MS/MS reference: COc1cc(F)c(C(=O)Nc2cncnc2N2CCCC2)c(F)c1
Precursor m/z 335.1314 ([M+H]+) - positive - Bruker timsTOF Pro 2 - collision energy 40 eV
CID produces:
171.025 ... 100%; 335.132 ... 85%; 191.093 ... 81%; 136.075 ... 52%; 264.058 ... 43%; 109.064 ... 23%; 237.047 ... 17%; 135.067 ... 16%
CCS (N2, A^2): 177.3
